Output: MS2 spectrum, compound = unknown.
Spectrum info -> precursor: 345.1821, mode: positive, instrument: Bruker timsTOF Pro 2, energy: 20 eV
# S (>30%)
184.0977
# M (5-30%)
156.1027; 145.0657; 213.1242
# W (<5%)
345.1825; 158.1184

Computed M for [M+H]+: 345.1821 - 1.0073 = 344.1748
10 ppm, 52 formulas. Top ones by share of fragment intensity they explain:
C16H25FN2O5 +0.2 ppm, 100%
C12H24N8O2S +1.5 ppm, 100%
C19H24N2O4 +3.5 ppm, 100%
Equal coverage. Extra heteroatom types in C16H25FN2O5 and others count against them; C19H24N2O4 stands (+3.5 ppm, RDBE 9).
Interpretation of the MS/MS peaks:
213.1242 C10H17N2O3+, loss of C9H8O
184.0977 C9H14NO3+, loss of C10H11NO
156.1027 C8H14NO2+, loss of C11H11NO2
145.0657 C10H9O+, loss of C9H16N2O3
Substructures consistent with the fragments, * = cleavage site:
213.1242 *CNC(=O)N1CCC(C(=O)OC)C(C)C1
184.0977 *C(=O)N1CCC(C(=O)OC)C(C)C1
156.1027 *N1CCC(C(=O)OC)C(C)C1
145.0657 *Cc1oc2ccccc2c1C
The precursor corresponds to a C19H24N2O4 species with structure COC(=O)C1CCN(C(=O)NCc2oc3ccccc3c2C)CC1C.
